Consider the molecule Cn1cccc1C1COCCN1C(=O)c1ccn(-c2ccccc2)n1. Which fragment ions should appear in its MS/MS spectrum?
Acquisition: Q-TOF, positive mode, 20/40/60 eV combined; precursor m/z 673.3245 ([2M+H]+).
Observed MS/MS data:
337.1666:146[C19H21N4O2+] 214.0981:999[C12H12N3O+] 211.1223:33 171.0560:79[C10H7N2O+] 170.0722:62[C10H8N3+] 148.0770:20[C9H10NO+] 124.0757:43[C7H10NO+]
Collision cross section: 256.5
